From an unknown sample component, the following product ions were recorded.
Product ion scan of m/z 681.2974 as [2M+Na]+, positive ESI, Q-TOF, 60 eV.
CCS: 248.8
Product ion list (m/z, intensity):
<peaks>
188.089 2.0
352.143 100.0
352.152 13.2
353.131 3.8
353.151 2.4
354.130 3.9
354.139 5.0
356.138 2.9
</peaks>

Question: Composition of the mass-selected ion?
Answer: C36H40F2N6NaO4+
Question: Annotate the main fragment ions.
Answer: 352.143 C18H20FN3NaO2+
Question: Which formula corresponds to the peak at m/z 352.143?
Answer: C18H20FN3NaO2+
Question: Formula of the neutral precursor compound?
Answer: C18H20FN3O2
Question: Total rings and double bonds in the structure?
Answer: 10
Question: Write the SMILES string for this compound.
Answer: COc1ncccc1CNC(=O)N(Cc1ccccc1F)C1CC1
